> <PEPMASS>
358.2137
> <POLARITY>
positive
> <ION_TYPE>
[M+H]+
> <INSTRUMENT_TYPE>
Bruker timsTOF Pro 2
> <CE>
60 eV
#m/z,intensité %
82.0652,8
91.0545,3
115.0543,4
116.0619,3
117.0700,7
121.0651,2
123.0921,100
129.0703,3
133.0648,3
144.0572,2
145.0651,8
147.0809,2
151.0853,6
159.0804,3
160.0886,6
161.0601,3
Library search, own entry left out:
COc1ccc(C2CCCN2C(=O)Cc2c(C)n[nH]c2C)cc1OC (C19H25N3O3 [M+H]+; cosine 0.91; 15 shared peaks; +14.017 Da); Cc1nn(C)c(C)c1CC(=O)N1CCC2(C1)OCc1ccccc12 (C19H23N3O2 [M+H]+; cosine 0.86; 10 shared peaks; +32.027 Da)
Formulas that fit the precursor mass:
C17H34ClF2NS (-1.2 ppm), C13H27N9OS (+1.4 ppm), C12H29ClFN7O2 (+2.5 ppm), C20H27N3O3 (+3.3 ppm); 40 CHNOPSFCl formulas within 10 ppm
Write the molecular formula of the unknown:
C20H27N3O3
For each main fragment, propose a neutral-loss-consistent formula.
145.0651 C10H9O+; 123.0921 C7H11N2+; 82.0652 C5H8N+
Identify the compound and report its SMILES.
COc1ccc(C2CCCN2C(=O)Cc2c(C)nn(C)c2C)cc1OC
